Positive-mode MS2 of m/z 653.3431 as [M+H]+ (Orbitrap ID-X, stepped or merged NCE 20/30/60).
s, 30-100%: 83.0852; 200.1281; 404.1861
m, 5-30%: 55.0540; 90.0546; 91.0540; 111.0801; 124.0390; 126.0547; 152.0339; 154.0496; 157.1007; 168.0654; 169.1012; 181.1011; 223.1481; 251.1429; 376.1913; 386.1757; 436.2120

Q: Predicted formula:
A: C36H48N2O9
Q: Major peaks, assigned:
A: 436.2120 C26H30NO5+, 404.1861 C25H26NO4+, 200.1281 C10H18NO3+, 90.0546 C3H8NO2+, 83.0852 C6H11+
Q: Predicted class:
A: Organic acids and derivatives > Carboxylic acids and derivatives
Q: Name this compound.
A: Hydroxymycotrienin A
Q: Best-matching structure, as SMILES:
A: COC1C=CC=CC=CCC(OC(=O)C(C)NC(=O)C2CCCCC2)C(C)C(O)C(C)=CCCC2=C(O)C(=O)C=C(NC(=O)C1)C2=O
